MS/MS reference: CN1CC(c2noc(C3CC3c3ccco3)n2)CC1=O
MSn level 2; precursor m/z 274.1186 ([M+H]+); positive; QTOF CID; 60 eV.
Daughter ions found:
masses: [77.040, 79.055, 81.035, 81.045, 95.061, 98.061, 98.072, 107.050, 170.072]
heights: [1000, 298, 27, 44, 40, 190, 85, 74, 21]
